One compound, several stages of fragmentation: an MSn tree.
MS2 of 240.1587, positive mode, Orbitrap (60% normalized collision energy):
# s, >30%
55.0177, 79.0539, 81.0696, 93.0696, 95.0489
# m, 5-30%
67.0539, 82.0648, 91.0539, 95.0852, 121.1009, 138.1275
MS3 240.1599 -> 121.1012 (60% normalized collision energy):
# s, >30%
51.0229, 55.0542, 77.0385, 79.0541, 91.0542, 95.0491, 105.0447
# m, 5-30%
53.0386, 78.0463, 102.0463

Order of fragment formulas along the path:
C13H22NO3+ -(C4H9NO3)-> C9H13+
ADDUCT: [M+H]+
FORMULA: C13H21NO3
SMILES: C(C=CC=CCCC)C(CC(=O)O)NC(C)=O
NAME: (5E,7E)-3-acetamidoundeca-5,7-dienoic acid
